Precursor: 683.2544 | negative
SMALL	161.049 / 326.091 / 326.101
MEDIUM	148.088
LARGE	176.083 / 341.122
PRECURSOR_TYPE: [2M-H]-
What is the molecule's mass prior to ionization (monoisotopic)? 342.1304
So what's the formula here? C15H17F3N4O2
Annotate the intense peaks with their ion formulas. 176.083 C9H10N3O-; 148.088 C8H10N3-
SMILES: O=c1cc2nc(C)c(CC(=O)NC3CC(C(F)(F)F)C3)c(C)n2[nH]1
Instrument: Bruker timsTOF Pro 2
Collision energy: 60 eV
Collision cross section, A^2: 246.5
